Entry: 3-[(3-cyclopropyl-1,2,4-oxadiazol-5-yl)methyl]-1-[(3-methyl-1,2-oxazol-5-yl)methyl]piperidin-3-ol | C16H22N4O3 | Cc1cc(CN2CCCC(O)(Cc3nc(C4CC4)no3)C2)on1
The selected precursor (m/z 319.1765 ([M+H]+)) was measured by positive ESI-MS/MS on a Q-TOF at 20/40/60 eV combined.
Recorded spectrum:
- LARGE [above 30% of base peak]: 96.045 191.119 301.167 319.177
- MEDIUM [5-30%]: 112.076 217.098 218.130 236.140
